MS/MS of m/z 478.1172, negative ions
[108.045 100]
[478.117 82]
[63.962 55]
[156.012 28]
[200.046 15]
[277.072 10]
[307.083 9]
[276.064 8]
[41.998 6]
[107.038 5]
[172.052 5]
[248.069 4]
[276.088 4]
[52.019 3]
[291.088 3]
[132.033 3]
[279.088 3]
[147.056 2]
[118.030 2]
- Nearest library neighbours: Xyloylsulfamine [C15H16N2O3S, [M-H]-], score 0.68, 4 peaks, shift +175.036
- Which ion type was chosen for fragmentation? [M-H]-
- Candidate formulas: C16H24F3NO12 (-1.2 ppm), C16H24ClF2N9S2 (-1.7 ppm), C23H21N5O5S (-3.9 ppm); 178 CHNOPSFCl formulas within 5 ppm
- Give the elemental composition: C23H21N5O5S
- Determine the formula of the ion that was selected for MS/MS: C23H20N5O5S-
- Determine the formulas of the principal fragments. 277.072 C15H9N4O2-; 156.012 C6H6NO2S-; 63.962 O2S-
- Chemical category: Pyrimidines and pyrimidine derivatives
- Substructure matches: methoxy; sulfonamide; benzene ring; pyridine; pyrimidine
- Name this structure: Avosentan
- Translate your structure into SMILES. COc1ccccc1Oc1c(NS(=O)(=O)c2ccc(C)cn2)nc(-c2ccncc2)nc1OC
- Instrument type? Orbitrap ID-X, MSn scans merged into one pseudo-MS2
- Collision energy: merged NCE 20/40/45/60
